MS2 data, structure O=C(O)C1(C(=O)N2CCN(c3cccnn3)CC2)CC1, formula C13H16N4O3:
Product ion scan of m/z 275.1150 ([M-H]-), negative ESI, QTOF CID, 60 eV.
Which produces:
67.0186	3 C4H3O-
67.0314	5
80.0513	2 C5H6N-
83.0505	95 C5H7O-
92.0149	4 C5H2NO-
92.0508	3 C6H6N-
93.0461	27 C5H5N2-
94.0410	83 C4H4N3-
108.0584	4 C5H6N3-
110.0615	100 C6H8NO-
117.0219	2
118.0413	26 C6H4N3-
118.0470	6
120.0546	32
Collision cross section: 167.4
